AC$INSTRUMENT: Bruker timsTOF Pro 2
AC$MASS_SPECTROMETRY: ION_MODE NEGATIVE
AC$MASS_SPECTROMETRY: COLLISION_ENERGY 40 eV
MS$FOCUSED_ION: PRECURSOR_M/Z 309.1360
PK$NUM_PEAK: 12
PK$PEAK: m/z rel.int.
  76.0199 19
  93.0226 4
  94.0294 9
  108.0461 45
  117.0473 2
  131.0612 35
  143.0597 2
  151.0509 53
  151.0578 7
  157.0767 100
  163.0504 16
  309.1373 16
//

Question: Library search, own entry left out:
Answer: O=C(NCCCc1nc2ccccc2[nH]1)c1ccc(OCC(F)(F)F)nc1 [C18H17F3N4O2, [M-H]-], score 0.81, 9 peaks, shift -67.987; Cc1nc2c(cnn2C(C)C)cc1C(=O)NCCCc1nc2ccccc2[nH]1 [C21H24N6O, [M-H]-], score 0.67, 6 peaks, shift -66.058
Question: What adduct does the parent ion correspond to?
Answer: [M-H]-
Question: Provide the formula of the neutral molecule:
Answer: C17H18N4O2
Question: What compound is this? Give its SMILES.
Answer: COc1ccc(C(=O)NCCCc2nc3ccccc3[nH]2)cn1
